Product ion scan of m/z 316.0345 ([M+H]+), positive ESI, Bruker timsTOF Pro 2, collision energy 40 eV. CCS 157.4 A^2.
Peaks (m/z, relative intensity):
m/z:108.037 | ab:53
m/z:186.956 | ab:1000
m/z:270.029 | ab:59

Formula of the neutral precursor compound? C13H15BrFNO2
Write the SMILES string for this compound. O=C(O)C1CCCN(Cc2cc(F)ccc2Br)C1
